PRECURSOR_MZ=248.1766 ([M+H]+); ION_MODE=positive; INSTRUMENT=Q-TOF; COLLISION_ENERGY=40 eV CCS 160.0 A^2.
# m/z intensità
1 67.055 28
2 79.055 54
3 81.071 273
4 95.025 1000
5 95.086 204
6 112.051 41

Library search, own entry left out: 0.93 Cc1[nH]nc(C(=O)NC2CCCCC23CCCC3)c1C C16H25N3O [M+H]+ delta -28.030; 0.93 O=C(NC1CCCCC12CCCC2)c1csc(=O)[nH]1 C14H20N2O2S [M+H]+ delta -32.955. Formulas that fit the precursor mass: C11H22FN3O2 (-1.1 ppm), C12H26NO2P (-3.2 ppm), C14H21N3O (+3.5 ppm), C13H26ClNO (-3.9 ppm), C7H18FN9 (+9.7 ppm). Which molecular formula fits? C14H21N3O. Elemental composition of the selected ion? C14H22N3O+. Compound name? N-{spiro[4.5]decan-6-yl}-1H-pyrazole-3-carboxamide. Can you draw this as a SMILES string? O=C(NC1CCCCC12CCCC2)c1cc[nH]n1.
